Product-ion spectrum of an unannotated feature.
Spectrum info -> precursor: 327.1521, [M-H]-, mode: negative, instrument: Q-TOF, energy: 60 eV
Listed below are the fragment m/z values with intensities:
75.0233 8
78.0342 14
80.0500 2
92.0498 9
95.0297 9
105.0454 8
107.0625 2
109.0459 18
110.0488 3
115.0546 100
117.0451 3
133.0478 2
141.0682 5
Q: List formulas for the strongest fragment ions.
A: 115.0546 C9H7-; 109.0459 C7H6F-; 78.0342 C5H4N-
Q: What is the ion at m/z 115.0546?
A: C9H7-
Q: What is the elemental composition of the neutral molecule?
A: C19H21FN2O2
Q: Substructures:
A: carboxylic acid, tertiary amine, benzene ring, pyridine, piperidine, aryl fluoride
Q: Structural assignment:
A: O=C(O)c1cccnc1CN1CCCCC1Cc1ccccc1F
Q: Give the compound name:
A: 2-({2-[(2-fluorophenyl)methyl]piperidin-1-yl}methyl)pyridine-3-carboxylic acid
